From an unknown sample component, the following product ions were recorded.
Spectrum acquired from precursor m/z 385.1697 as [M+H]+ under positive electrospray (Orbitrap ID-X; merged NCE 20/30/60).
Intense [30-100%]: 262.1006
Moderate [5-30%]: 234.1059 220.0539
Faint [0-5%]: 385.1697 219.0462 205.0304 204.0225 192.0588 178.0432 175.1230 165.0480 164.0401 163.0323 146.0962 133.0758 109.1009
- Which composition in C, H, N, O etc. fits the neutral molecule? C20H24N4O2S
- Unsaturation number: 11
- Structure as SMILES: COc1ccccc1NC(=O)CSc1nnc2c(n1)C1(C)CCC2C1(C)C
